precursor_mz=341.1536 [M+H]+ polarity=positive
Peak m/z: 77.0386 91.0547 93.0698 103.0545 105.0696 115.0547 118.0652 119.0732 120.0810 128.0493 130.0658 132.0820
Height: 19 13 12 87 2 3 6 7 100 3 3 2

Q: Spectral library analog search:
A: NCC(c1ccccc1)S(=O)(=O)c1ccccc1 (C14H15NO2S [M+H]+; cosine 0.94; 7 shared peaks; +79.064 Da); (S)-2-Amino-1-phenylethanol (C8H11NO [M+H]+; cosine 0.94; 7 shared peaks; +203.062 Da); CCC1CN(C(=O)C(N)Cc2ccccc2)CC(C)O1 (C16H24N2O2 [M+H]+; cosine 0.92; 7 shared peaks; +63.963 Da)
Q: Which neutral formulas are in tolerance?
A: C16H24N2O4S (+1.9 ppm), C19H21ClN4 (+2.5 ppm), C19H20F4O (+3.8 ppm), C8H20F4N6O4 (-5.6 ppm), C17H25FN2S2 (+5.9 ppm); 59 CHNOPSFCl formulas within 10 ppm
Q: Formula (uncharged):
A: C16H24N2O4S
Q: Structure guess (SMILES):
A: CCS(=O)(=O)NCC(=O)N1CC(c2ccccc2)OCC1(C)C
Q: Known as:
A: N-[2-(5,5-dimethyl-2-phenylmorpholin-4-yl)-2-oxoethyl]ethane-1-sulfonamide
Q: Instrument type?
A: Bruker timsTOF Pro 2
Q: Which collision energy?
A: 60 eV
Q: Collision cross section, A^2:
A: 170.8
